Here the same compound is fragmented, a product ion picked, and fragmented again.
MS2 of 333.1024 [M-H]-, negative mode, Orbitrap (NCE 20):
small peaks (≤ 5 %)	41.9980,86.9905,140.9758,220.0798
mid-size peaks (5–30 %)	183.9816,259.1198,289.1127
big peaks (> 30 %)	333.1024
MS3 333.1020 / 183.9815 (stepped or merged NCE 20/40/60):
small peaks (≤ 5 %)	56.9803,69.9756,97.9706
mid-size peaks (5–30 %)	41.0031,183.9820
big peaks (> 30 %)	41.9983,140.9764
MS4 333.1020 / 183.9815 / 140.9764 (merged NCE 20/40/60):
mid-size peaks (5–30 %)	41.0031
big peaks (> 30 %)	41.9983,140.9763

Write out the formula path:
C15H17N4O3S-, minus C10H15N gives C5H2N3O3S-, minus CHNO gives C4HN2O2S-
formula	C15H18N4O3S
smiles	CCCCc1ccc(NC(=O)CSc2n[nH]c(=O)[nH]c2=O)cc1
name	N-(4-butylphenyl)-2-[(3,5-dioxo-2,3,4,5-tetrahydro-1,2,4-triazin-6-yl)sulfanyl]acetamide
